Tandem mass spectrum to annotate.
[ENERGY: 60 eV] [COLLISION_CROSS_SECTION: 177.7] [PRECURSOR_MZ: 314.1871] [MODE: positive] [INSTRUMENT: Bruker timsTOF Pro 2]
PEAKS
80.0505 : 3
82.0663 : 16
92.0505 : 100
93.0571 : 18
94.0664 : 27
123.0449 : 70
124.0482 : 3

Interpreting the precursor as [M+H]+ gives M = 314.1871 - 1.0073, i.e. 313.1798 Da.
Mass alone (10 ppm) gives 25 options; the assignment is C18H23N3O2, error +2.5 ppm, RDBE 9.
Key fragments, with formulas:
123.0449 C7H7O2+, loss of C11H17N3
94.0664 C6H8N+, loss of C12H16N2O2
92.0505 C6H6N+, loss of C12H18N2O2
82.0663 C5H8N+, loss of C13H16N2O2
80.0505 C5H6N+, loss of C13H18N2O2
These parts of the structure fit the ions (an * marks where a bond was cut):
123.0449 *C(=O)c1oc(C)cc1C
94.0664 *Cc1cccnc1
92.0505 *Cc1cccnc1
82.0663 *C1CCN(*)CC1
With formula C18H23N3O2, the structure that explains the spectrum is Cc1cc(C)c(C(=O)NC2CCN(Cc3cccnc3)CC2)o1.
